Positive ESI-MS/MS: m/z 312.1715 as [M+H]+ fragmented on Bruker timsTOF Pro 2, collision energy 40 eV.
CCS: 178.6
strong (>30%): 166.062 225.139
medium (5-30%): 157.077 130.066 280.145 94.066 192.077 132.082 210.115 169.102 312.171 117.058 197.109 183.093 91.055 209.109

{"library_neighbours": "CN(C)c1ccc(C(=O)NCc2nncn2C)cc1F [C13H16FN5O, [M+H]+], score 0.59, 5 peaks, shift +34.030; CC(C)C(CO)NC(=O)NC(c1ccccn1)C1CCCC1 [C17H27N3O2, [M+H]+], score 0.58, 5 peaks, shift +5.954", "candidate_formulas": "C12H27Cl2N5 (-0.4 ppm), C18H21N3O2 (+2.7 ppm), C13H22ClN7 (+5.5 ppm); 25 CHNOPSFCl formulas within 10 ppm", "formula": "C18H21N3O2", "fragments": "280.145 C17H18N3O+; 210.115 C14H14N2+; 209.109 C14H13N2+; 192.077 C9H10N3O2+; 166.062 C7H8N3O2+; 157.077 C10H9N2+; 94.066 C6H8N+; 91.055 C7H7+", "smiles": "COC(=O)c1cnc(N2CCC(C)(c3ccccc3)CC2)cn1"}
